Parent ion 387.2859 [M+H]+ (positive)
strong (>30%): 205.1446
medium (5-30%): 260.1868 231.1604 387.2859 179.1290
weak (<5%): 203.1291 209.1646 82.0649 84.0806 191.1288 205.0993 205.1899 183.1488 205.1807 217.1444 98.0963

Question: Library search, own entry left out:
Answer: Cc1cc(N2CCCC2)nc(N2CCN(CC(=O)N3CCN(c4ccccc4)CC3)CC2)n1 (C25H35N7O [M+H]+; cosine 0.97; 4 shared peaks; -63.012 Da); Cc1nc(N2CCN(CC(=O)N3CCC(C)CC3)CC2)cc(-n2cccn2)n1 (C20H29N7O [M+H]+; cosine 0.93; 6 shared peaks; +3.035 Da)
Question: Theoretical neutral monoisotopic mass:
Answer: 386.2794
Question: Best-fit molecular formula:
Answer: C21H34N6O
Question: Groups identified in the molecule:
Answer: amide; tertiary amine; piperazine; pyrrolidine; pyrimidine
Question: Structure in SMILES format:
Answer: Cc1nc(N2CCCC2)cc(N2CCN(CC(=O)N3CCCCCC3)CC2)n1
Question: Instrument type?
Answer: Orbitrap ID-X
Question: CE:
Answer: NCE 45
